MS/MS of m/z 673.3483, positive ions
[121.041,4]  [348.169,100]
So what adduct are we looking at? [2M+Na]+. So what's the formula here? C19H23N3O2. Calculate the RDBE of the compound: 10. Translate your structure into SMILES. O=C(c1noc2c1CCCCC2)N(c1ccccn1)C1CCCC1. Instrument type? Bruker timsTOF Pro 2. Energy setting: stepped 20/40/60 eV. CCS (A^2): 262.2.
